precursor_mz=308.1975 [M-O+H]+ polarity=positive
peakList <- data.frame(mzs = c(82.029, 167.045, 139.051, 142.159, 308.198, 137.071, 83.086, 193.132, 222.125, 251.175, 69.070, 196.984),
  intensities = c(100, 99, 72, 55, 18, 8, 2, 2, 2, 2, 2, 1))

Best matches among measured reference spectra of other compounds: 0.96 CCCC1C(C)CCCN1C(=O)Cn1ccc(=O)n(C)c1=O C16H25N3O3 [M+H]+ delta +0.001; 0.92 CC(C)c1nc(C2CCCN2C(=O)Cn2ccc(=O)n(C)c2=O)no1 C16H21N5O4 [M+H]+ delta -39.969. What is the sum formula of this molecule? C16H25N3O4. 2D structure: CC(C)c1cc(C(=O)N2CCOCC2C(=O)O)nn1C(C)(C)C. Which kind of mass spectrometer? Bruker timsTOF Pro 2. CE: 20/40/60 eV combined. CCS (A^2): 173.9.
